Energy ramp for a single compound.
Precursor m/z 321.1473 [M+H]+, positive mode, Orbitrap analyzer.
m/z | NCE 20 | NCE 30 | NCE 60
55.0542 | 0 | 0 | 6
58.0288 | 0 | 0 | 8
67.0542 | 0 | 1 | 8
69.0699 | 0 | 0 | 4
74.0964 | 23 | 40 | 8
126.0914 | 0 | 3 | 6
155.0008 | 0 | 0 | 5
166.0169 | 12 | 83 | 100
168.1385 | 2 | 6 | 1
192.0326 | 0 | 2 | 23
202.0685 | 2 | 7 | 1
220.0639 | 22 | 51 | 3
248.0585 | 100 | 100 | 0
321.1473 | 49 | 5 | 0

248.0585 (C12H11ClN3O+) dominates at low energy and 166.0169 (C7H5ClN3+) at high energy.
1. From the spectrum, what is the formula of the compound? C16H21ClN4O
2. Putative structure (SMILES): C1CC(C(=O)N(C)C(C)C)CCN1c1ncc(C#N)cc1Cl
